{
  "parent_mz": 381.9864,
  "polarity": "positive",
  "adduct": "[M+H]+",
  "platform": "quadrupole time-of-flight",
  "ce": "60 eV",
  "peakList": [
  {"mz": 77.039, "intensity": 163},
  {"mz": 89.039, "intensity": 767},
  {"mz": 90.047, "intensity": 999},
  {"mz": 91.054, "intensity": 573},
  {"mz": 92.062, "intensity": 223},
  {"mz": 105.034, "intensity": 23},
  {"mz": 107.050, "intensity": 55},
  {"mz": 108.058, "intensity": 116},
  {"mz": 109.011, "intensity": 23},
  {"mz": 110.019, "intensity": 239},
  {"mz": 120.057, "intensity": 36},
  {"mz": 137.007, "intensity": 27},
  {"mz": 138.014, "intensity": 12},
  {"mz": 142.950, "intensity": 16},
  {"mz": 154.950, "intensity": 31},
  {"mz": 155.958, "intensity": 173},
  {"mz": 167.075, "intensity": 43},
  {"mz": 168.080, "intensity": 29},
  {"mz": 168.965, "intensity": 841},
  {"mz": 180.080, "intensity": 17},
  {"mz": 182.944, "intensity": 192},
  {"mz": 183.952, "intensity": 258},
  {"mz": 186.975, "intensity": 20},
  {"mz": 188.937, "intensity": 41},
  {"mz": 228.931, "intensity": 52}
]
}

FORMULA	C14H12BrN3O3S
SMILES	COc1cc(C)c(Br)cc1S(=O)(=O)n1nnc2ccccc21
